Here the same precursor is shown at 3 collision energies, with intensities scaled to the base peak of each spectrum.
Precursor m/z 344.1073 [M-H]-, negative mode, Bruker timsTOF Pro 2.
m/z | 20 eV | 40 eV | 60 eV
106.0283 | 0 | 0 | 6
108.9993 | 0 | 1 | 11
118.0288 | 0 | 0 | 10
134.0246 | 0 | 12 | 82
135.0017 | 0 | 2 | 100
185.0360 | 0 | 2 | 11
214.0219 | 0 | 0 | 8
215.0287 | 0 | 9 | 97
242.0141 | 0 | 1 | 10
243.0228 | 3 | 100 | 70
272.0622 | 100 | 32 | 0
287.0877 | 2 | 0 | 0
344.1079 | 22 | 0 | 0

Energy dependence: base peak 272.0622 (C14H12N2O2S-) at low CE -> 135.0017 (C6H3N2S-) at high CE.
What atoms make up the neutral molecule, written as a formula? C17H19N3O3S
Structural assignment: CCSc1ccc(C(=O)Nc2ccc(OCC(=O)NC)cc2)cn1
